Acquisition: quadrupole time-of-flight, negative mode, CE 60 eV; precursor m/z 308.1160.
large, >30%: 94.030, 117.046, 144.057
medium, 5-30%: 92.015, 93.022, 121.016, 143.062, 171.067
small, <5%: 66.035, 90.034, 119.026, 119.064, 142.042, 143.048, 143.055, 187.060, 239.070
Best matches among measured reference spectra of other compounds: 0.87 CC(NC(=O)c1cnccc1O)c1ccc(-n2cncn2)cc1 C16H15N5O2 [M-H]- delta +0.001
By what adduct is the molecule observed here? [M-H]-
Deduce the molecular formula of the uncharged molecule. C16H15N5O2
Title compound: 2-hydroxy-N-{1-[4-(1H-1,2,4-triazol-1-yl)phenyl]ethyl}pyridine-3-carboxamide
Q: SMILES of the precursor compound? c1(O)ncccc1C(=O)NC(C)c1ccc(-n2cncn2)cc1
